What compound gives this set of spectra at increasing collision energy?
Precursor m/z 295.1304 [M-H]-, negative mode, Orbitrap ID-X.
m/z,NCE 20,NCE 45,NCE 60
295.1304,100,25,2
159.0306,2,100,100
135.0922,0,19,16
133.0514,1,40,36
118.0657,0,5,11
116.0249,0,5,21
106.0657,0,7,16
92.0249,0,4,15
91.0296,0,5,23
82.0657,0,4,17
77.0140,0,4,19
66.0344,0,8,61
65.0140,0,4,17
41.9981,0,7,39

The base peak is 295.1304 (C15H15N6O-) when the collision energy is low and 159.0306 (C7H3N4O-) when it is high.
1. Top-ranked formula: C15H16N6O
2. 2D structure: n1(C)nc2c(c1C(=O)Nc1ccc3ncnn3c1)CCCC2
